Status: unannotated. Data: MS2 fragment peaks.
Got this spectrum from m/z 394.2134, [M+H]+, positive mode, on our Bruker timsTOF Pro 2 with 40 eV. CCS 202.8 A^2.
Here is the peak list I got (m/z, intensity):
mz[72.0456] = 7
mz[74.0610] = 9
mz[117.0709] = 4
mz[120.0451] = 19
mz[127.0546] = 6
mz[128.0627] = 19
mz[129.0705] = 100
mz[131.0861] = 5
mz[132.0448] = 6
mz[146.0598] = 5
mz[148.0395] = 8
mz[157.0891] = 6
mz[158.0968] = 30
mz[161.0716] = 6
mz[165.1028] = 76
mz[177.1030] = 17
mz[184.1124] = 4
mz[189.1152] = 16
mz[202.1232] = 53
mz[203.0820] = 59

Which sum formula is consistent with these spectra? C23H27N3O3
Propose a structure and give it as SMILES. CN(C)C(=O)c1cccc(NC(=O)CN2CCOC3(CCc4ccccc43)C2)c1
